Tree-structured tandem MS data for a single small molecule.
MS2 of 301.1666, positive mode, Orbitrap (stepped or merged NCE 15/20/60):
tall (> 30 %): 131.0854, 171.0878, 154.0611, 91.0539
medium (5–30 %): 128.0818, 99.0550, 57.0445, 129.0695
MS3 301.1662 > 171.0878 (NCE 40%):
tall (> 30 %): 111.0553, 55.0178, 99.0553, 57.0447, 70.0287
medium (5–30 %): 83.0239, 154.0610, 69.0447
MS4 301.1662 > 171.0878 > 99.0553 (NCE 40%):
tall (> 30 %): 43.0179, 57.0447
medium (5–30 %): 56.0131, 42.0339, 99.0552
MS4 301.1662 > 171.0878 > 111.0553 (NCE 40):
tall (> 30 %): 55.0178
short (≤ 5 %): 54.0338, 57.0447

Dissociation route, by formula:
C16H21N4O2+ -(C10H10)-> C6H11N4O2+ -(C2H4N2O)-> C4H7N2O+
C16H21N4O2+ -(C10H10)-> C6H11N4O2+ -(CH4N2O)-> C5H7N2O+
1. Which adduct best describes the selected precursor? [M+H]+
2. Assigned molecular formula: C16H20N4O2
3. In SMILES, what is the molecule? Cc1noc(CCNC(=O)NC2CCCc3ccccc32)n1
